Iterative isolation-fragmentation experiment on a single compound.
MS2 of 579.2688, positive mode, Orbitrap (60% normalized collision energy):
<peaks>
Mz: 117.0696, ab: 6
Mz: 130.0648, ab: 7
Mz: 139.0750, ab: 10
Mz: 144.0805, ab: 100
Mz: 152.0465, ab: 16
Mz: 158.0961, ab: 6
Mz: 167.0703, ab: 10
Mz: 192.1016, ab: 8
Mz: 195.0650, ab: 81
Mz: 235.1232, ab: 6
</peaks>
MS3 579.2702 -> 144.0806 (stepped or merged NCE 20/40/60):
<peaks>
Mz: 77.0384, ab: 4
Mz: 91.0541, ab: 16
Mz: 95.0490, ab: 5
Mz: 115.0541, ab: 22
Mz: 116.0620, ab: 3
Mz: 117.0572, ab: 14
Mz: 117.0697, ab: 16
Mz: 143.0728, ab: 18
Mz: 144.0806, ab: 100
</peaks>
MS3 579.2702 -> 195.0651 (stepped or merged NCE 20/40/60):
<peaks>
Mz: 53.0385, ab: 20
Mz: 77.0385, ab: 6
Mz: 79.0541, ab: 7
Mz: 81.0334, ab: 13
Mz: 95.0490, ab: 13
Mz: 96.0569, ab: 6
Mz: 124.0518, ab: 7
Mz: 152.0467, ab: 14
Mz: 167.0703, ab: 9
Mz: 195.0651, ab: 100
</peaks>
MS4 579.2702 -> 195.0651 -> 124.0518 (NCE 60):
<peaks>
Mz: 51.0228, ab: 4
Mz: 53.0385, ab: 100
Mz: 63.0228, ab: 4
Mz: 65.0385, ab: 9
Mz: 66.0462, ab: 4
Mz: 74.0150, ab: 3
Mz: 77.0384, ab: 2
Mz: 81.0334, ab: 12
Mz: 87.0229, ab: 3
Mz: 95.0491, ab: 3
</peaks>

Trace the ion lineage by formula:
C32H39N2O8+ -(C22H29NO8)-> C10H10N+
C32H39N2O8+ -(C22H28N2O4)-> C10H11O4+ -(C3H3O2)-> C7H8O2+
Adduct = [M+H]+
Formula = C32H38N2O8
Smiles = COC(=O)C1C2CC3c4[nH]c5ccccc5c4CCN3CC2CC(OC(=O)c2cc(OC)c(OC)c(OC)c2)C1OC
Name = Deserpidine
Main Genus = Rauvolfia
